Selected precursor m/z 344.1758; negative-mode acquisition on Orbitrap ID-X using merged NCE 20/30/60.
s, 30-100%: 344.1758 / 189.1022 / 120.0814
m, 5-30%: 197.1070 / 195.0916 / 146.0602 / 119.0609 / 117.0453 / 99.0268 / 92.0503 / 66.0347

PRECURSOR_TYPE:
[M-H]-
Determine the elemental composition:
C22H23N3O
Structure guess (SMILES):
Cc1ccc(NC(=O)N2CCn3cccc3C2c2ccccc2)cc1C
